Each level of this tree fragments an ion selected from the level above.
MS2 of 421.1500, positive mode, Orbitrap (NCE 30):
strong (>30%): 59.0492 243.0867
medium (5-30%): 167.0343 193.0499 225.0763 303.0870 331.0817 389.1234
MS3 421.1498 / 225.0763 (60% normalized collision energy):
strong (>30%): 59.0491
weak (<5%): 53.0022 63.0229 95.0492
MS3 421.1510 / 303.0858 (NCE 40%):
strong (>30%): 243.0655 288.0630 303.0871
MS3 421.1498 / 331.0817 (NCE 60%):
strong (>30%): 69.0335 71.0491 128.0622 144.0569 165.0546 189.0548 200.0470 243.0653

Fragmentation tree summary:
C21H25O9+, minus C10H12O4 gives C11H13O5+
C21H25O9+, minus C5H10O3 gives C16H15O6+
C21H25O9+, minus C4H10O2 gives C17H15O7+
What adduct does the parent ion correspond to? [M+H]+
Elemental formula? C21H24O9
Chemical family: Organooxygen compounds / Carbonyl compounds
Please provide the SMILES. COC(=O)c1cc(OC)cc(OC)c1C(=O)c1coc(CC(C)OC)c(OC)c1=O
